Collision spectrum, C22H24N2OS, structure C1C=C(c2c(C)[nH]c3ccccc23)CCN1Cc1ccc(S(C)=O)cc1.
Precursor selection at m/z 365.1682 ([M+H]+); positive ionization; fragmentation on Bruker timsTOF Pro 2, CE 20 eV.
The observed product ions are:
(182.064 100.0%) <C9H12NOS+>
(153.038 35.3%) <C8H9OS+>
(184.113 31.3%) <C13H14N+>
(184.060 6.1%)
Ion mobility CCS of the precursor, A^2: 201.2
